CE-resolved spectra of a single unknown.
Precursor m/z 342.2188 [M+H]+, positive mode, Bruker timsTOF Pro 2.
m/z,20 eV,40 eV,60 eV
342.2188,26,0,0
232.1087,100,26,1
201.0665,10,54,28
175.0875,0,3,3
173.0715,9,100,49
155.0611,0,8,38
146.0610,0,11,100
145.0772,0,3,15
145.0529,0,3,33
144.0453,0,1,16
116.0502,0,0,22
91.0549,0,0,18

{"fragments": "232.1087 C12H14N3O2+; 201.0665 C11H9N2O2+; 173.0715 C10H9N2O+; 155.0611 C10H7N2+; 145.0772 C9H9N2+; 144.0453 C9H6NO+", "formula": "C20H27N3O2", "smiles": "CN(C(=O)Cc1nn(C)c(=O)c2ccccc12)C1CCCCCCC1"}
